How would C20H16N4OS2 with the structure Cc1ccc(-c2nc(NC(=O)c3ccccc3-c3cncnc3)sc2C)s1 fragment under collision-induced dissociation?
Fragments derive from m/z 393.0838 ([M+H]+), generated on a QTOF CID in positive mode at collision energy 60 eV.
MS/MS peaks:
{"mz": [183.0562,156.0456,155.0615,128.0505,101.0395,77.0391], "intensity": [171,230,71,1000,112,54]}
